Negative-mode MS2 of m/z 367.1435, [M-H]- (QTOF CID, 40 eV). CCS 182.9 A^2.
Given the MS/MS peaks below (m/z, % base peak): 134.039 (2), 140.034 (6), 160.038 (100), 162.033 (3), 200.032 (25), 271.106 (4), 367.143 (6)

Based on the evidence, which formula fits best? C19H20F4N2O. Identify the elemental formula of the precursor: C19H19F4N2O-. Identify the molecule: 2-{[1-(4-fluorophenyl)-2-methylpropyl]amino}-N-[2-(trifluoromethyl)phenyl]acetamide. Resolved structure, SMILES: CC(C)C(NCC(=O)Nc1ccccc1C(F)(F)F)c1ccc(F)cc1.
